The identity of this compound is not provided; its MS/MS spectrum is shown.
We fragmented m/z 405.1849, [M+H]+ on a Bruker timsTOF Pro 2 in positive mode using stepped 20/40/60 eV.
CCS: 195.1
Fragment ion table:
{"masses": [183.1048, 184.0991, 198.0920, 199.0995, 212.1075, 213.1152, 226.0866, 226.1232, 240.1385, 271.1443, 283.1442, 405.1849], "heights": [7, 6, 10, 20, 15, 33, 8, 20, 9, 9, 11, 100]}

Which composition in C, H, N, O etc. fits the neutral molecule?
C21H28N2O4S
Identified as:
2-cyclopropyl-N-[1-(ethanesulfonyl)propan-2-yl]-N-ethyl-6-methoxyquinoline-4-carboxamide
Structure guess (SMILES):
O(C)c1ccc2nc(C3CC3)cc(C(=O)N(CC)C(C)CS(=O)(=O)CC)c2c1
